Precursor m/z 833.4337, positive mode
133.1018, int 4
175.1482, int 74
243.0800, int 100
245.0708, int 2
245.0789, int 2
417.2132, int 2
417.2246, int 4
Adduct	[2M+H]+
Formula	C23H32N2O3S
Precursor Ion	C46H65N4O6S2+
Smiles	c1(C)ccc(S(C)(=O)=O)cc1NC(=O)CNC(c1ccc(C(C)C)cc1)C(C)C
Name	N-(5-methanesulfonyl-2-methylphenyl)-2-({2-methyl-1-[4-(propan-2-yl)phenyl]propyl}amino)acetamide
Instrument	Bruker timsTOF Pro 2
Collision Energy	40 eV
Ccs	288.8
